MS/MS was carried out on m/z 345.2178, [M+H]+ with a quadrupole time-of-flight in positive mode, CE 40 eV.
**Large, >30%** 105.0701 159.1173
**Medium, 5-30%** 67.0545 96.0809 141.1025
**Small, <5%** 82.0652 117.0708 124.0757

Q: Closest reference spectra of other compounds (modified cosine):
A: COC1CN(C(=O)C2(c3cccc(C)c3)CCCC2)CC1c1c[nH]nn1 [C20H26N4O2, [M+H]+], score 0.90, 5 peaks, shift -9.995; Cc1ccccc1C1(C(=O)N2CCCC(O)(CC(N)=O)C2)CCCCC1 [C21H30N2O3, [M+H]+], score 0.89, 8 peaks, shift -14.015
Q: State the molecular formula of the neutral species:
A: C20H28N2O3
Q: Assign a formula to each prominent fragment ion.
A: 159.1173 C12H15+, 141.1025 C7H13N2O+, 105.0701 C8H9+, 96.0809 C6H10N+, 67.0545 C5H7+
Q: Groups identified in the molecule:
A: amide, alcohol, benzene ring, piperidine
Q: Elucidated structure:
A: Cc1ccccc1C1(C(=O)N2CCCC(O)(CC(N)=O)C2)CCCC1
